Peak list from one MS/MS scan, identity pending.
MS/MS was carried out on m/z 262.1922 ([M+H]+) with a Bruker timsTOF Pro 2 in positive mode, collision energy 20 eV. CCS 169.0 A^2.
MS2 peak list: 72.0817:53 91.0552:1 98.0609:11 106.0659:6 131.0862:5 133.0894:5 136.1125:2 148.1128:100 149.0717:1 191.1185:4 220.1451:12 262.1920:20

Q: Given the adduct [M+H]+, what is the neutral mass? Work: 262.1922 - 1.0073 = 261.1849 Da.
Against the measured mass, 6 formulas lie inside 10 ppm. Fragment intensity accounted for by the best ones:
C12H24FN3O2 -1.3 ppm, 32%
C15H23N3O +3.1 ppm, 100%
C13H28NO2P -3.2 ppm, 32%
C8H20FN9 +9.0 ppm, 88%
C12H27N3OS -9.8 ppm, 32%
C8H20FN9 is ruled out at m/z 98.0609, a fragment that C15H23N3O explains as C5H8NO+.
best_formula=C15H23N3O ppm_error=+3.1 rdbe=6
Main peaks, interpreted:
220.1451 C12H18N3O+, loss of propene (C3H6)
148.1128 C10H14N+, loss of C5H10N2O
133.0894 C9H11N+, loss of C6H13N2O
131.0862 C10H11+, loss of C5H13N3O
106.0659 C7H8N+, loss of C8H16N2O
98.0609 C5H8NO+, loss of C10H16N2
72.0817 C4H10N+, loss of C11H14N2O
Fragment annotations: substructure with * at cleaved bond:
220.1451 *Nc1cccc(CNC(=O)N2CCCC2)c1
148.1128 *Cc1cccc(NC(C)C)c1
133.0894 *c1cccc(NC(C)C)c1
98.0609 *C(=O)N1CCCC1
The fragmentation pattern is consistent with CC(C)Nc1cccc(CNC(=O)N2CCCC2)c1, formula C15H23N3O.
